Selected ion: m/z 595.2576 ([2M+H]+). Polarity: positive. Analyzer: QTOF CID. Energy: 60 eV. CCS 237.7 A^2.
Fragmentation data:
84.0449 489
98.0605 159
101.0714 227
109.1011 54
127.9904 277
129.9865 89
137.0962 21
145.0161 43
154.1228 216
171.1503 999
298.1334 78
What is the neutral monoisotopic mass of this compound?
297.1244
Elemental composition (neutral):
C14H20ClN3O2
Fragmentation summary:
171.1503 C9H19N2O+; 154.1228 C9H16NO+; 145.0161 C5H6ClN2O+; 127.9904 C5H3ClNO+; 109.1011 C8H13+; 101.0714 C4H9N2O+; 98.0605 C5H8NO+; 84.0449 C4H6NO+
Proposed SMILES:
CC(C)(C)C1NC(=O)CCC1NC(=O)c1cc(Cl)c[nH]1
